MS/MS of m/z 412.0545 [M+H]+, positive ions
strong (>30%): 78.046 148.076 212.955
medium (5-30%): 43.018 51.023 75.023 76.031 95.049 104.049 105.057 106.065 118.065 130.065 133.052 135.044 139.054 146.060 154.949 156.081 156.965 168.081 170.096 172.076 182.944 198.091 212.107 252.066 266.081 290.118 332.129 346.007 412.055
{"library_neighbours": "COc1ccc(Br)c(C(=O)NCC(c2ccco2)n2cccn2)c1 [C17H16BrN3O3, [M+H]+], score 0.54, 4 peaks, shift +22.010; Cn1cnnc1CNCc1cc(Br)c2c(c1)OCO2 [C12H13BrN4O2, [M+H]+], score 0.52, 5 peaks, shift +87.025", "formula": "C21H18BrNO3", "fragments": "212.955 C8H6BrO2+; 148.076 C9H10NO+; 135.044 C8H7O2+; 78.046 C6H6+; 76.031 C6H4+", "class": "Organoheterocyclic compounds > Quinolines and derivatives > Hydroquinolines", "groups": "ketone; aniline nitrogen; benzene ring; aryl bromide", "smiles": "CC(=O)c1ccc2c(c1)C1C=CCC1C(c1cc3c(cc1Br)OCO3)N2", "name": "GPR30 Agonist, G-1", "instrument": "Orbitrap ID-X, MSn scans merged into one pseudo-MS2", "collision_energy": "NCE 20/40/45/60 merged"}
